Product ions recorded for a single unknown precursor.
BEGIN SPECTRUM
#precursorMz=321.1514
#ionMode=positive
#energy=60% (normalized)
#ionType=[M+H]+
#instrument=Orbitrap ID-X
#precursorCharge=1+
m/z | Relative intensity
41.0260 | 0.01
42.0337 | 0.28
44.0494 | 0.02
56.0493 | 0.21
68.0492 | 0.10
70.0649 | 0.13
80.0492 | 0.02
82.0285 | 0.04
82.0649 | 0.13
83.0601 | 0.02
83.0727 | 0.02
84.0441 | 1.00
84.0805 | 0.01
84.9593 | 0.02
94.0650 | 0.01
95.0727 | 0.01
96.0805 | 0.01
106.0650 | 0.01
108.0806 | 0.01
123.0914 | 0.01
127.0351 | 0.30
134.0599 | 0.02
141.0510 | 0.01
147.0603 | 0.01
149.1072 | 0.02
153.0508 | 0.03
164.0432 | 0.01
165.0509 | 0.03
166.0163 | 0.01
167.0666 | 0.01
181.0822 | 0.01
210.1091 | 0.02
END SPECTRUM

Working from [M+H]+: M = 321.1514 - 1.0073 = 320.1441 Da.
There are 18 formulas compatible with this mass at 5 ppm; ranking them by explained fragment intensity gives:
C16H18F2N4O -2.3 ppm, 99%
C10H20N6O6 -1.0 ppm, 98%
C11H24N6OS2 -3.7 ppm, 98%
C11H21FN6O2S +3.3 ppm, 84%
The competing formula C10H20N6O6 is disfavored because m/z 147.0603, explained by C16H18F2N4O as C10H8F+, is not a subformula ion of it.
Chosen: C16H18F2N4O. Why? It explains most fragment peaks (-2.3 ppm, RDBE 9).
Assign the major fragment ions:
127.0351 C7H5F2+, loss of C9H14N4O
84.0441 C4H6NO+, loss of C12H13F2N3
70.0649 C4H8N+, loss of C12H11F2N3O
56.0493 C3H6N+, loss of C13H13F2N3O
42.0337 C2H4N+, loss of C14H15F2N3O
Cleavage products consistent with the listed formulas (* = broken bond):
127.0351 *Cc1ccc(F)c(F)c1
The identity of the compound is n1(C)cc(C(=O)N2CCC(Cc3ccc(F)c(F)c3)CC2)nn1, formula C16H18F2N4O.
